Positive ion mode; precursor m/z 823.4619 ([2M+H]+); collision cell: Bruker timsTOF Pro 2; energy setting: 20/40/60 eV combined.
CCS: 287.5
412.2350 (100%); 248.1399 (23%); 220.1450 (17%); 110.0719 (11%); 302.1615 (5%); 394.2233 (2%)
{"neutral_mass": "411.2270", "formula": "C22H29N5O3", "fragments": "412.2350 C22H30N5O3+; 302.1615 C15H20N5O2+; 248.1399 C13H18N3O2+; 220.1450 C12H18N3O+; 110.0719 C5H8N3+", "smiles": "CNC(=O)c1cccc(CNC(=O)C(Cc2c[nH]cn2)NC(=O)C2CCCCC2)c1"}
